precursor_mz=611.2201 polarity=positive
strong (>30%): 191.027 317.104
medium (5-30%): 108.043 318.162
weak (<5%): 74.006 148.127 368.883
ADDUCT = [2M+Na]+
FORMULA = C13H18N4O2S
PRECURSOR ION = C26H36N8NaO4S2+
RDBE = 7
SMILES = CCc1onc(C)c1NC(=O)NC(C)(C)c1nccs1
INSTRUMENT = Bruker timsTOF Pro 2
COLLISION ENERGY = 40 eV
CCS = 238.9
